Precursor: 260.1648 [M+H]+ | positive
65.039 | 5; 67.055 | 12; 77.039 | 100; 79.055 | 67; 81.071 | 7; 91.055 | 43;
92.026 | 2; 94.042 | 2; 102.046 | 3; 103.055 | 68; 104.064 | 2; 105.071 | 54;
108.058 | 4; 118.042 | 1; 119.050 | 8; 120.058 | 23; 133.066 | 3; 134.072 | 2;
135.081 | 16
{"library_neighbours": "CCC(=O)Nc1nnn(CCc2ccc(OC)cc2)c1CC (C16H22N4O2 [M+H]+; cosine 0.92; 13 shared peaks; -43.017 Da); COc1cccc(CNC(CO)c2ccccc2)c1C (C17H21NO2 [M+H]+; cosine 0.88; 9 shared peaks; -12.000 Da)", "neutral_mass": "259.1572", "candidate_formulas": "C16H21NO2 (+1.1 ppm), C6H19F2N7O2 (+2.7 ppm), C13H22FNO3 (-3.3 ppm), C11H21F4NO (+6.2 ppm); 7 CHNOPSFCl formulas within 10 ppm", "formula": "C16H21NO2", "fragments": "135.081 C9H11O+; 120.058 C8H8O+; 105.071 C8H9+; 103.055 C8H7+; 91.055 C7H7+; 79.055 C6H7+; 77.039 C6H5+; 67.055 C5H7+", "diagnostic_ions": "91.055 = benzyl/tropylium, 77.039 = phenyl", "groups": "amide, methoxy, benzene ring", "smiles": "COc1cccc(CCNC(=O)CC2C=CCC2)c1", "instrument": "Bruker timsTOF Pro 2", "collision_energy": "60 eV", "ccs": "161.4"}
